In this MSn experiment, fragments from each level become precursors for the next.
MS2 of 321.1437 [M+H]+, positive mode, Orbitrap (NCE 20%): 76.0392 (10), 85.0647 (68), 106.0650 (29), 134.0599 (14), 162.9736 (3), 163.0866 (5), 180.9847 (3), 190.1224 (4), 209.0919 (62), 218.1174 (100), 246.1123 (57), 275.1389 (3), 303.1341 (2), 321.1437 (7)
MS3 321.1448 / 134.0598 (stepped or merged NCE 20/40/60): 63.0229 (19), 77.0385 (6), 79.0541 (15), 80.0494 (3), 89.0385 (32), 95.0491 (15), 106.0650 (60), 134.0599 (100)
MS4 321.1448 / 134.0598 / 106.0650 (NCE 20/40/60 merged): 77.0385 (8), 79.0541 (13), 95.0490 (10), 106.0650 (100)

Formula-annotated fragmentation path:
C16H21N2O5+, minus C8H13NO4 gives C8H8NO+, minus CO gives C7H8N+
1. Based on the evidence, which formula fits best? C16H20N2O5
2. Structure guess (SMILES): O=C(O)CNC(=O)Cc1ccc(NC(=O)C2CCCCO2)cc1
